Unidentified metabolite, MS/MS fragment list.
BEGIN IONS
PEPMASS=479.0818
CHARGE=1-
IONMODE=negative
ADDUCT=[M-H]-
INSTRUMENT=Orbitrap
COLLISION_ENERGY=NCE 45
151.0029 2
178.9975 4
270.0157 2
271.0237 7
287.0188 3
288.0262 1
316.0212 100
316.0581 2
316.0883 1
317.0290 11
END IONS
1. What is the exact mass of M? 480.0904
2. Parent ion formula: C21H19O13-
3. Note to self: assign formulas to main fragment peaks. 317.0290 C15H9O8-; 316.0212 C15H8O8-; 271.0237 C14H7O6-
4. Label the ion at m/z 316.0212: C15H8O8-
5. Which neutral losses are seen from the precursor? C6H10O5 (an anhydrohexose) to 317.0290
6. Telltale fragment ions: 151.0029 = flavonoid A-ring RDA ion (1,3A-)
7. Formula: C21H20O13
8. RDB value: 12
9. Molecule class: Phenylpropanoids and polyketides > Flavonoids > Flavonoid glycosides
10. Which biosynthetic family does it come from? Shikimates and Phenylpropanoids; Flavonoids
11. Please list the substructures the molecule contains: phenol; alcohol; glycoside; benzene ring
12. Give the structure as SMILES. O=c1c(OC2OC(CO)C(O)C(O)C2O)c(-c2cc(O)c(O)c(O)c2)oc2cc(O)cc(O)c12
13. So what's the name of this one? myricetin-3-O-hexoside
14. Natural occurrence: Betula pubescens, Betula pendula and others
